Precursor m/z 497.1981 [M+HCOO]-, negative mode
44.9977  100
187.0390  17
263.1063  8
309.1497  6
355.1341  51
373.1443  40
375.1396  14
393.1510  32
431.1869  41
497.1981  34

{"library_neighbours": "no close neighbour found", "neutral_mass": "452.2010", "formula": "C24H30F2O6", "precursor_ion": "C25H31F2O8-", "fragments": "431.1869 C24H28FO6-", "class": "Steroids and steroid derivatives / Hydroxysteroids", "smiles": "CC1(C)OC2CC3C4CC(F)C5=CC(=O)C=CC5(C)C4(F)C(O)CC3(C)C2(C(=O)CO)O1", "name": "Fluocinolone acetonide", "instrument": "Orbitrap ID-X", "collision_energy": "merged NCE 20/30/60"}
